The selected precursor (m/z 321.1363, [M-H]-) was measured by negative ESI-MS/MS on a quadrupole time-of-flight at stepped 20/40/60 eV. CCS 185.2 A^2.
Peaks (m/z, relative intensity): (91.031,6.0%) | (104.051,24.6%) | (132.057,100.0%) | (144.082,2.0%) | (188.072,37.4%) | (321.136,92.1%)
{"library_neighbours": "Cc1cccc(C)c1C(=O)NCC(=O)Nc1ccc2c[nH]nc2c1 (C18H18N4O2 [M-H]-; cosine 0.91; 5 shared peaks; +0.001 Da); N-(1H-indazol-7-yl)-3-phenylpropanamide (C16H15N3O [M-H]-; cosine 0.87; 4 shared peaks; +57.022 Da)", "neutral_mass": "322.1430", "formula": "C18H18N4O2", "groups": "amide; benzene ring; pyrazole", "smiles": "Cc1cccc(C(=O)NC(C)C(=O)Nc2ccc3c[nH]nc3c2)c1", "name": "N-(2H-indazol-6-yl)-2-[(3-methylphenyl)formamido]propanamide"}
